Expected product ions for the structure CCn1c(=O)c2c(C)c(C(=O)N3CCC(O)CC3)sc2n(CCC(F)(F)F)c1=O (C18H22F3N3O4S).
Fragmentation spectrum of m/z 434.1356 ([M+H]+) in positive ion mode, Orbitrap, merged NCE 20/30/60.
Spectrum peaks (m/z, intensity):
major (above 30% of base peak) at m/z 165.996	262.015 [C10H7F3NO2S+]	333.051 [C13H12F3N2O3S+].
moderate (5-30%) at m/z 56.049 [C3H6N+]	67.054 [C5H7+]	84.081 [C5H10N+]	110.006	110.060 [C6H8NO+]	128.070 [C6H10NO2+]	184.007	237.033	242.009	434.135 [C18H23F3N3O4S+].
minor (below 5%) at m/z 57.034 [C3H5O+]	77.020 [C3H3F2+]	162.053.
